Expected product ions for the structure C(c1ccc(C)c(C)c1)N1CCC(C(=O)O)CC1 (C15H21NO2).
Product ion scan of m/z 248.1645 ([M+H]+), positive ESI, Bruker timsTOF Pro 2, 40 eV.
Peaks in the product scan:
HIGH: 119.086 [C9H11+]
MID: 91.055 [C7H7+] 117.070 [C9H9+]
LOW: 77.039 [C6H5+] 103.055 [C8H7+] 104.063 [C8H8+]
